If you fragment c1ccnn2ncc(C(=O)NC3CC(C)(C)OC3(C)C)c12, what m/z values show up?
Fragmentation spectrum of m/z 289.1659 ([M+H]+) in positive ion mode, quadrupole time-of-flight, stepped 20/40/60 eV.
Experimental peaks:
109.101 8 <C8H13+>
146.035 100 <C7H4N3O+>
163.062 6 <C7H7N4O+>
215.094 10 <C11H11N4O+>
271.156 14 <C15H19N4O+>
289.167 50 <C15H21N4O2+>
CCS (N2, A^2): 169.2
